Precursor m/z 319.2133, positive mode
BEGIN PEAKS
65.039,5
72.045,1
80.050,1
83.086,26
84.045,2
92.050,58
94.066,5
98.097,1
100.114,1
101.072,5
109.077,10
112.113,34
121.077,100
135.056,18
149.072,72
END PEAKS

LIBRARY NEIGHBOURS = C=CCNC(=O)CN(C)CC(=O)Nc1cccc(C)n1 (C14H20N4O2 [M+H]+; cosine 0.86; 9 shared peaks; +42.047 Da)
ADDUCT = [M+H]+
NEUTRAL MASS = 318.2056
CANDIDATE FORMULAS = C17H26N4O2 (+1.4 ppm), C17H34OS2 (+2.9 ppm), C12H26F4N4O (+5.5 ppm), C16H30O6 (+5.6 ppm), C12H24F2N8 (-10.0 ppm); 15 CHNOPSFCl formulas within 10 ppm
FORMULA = C17H26N4O2
GROUPS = amide, tertiary amine, pyridine
SMILES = Cc1cccc(NC(=O)CN(C)CC(=O)NC2CCCCC2)n1
INSTRUMENT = Bruker timsTOF Pro 2
COLLISION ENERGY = 60 eV
CCS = 184.3
